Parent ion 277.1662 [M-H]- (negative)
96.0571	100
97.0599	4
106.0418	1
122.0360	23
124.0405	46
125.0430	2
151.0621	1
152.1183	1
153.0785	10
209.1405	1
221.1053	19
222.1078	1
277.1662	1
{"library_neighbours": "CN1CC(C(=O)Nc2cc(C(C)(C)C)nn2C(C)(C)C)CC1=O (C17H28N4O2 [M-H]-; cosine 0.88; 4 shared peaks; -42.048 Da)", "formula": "C14H22N4O2", "fragments": "221.1053 C10H13N4O2-, 153.0785 C6H9N4O-, 124.0405 C6H6NO2-, 122.0360 C5H4N3O-, 96.0571 C4H6N3-", "groups": "amide; pyrazole", "smiles": "Cc1cc(NC(=O)CNC(=O)C2CC2)n(C(C)(C)C)n1", "instrument": "Bruker timsTOF Pro 2", "collision_energy": "40 eV", "ccs": "176.1"}
